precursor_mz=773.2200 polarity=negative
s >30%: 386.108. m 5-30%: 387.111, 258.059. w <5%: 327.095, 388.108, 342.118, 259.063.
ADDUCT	[2M-H]-
FORMULA	C20H21NO5S
FRAGMENTS	386.108 C20H20NO5S-, 258.059 C14H12NO2S-
SMILES	COc1cc2c(cc1OC)C(c1cccs1)N(C(=O)C1CC1C(=O)O)CC2
INSTRUMENT	Bruker timsTOF Pro 2
COLLISION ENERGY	stepped 20/40/60 eV
CCS	266.5
